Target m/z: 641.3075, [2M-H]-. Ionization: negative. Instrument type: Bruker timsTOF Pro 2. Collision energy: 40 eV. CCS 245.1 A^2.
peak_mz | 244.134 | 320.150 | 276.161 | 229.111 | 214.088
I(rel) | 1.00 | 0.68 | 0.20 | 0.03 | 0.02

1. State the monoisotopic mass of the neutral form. 321.1576
2. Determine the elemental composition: C17H23NO5
3. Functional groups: carboxylic acid, amide, methoxy, benzene ring, pyrrolidine
4. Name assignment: 2-[4-methoxy-1-(4-methoxy-3,5-dimethylbenzoyl)pyrrolidin-2-yl]acetic acid
5. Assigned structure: C(C(=O)O)C1CC(OC)CN1C(=O)c1cc(C)c(OC)c(C)c1
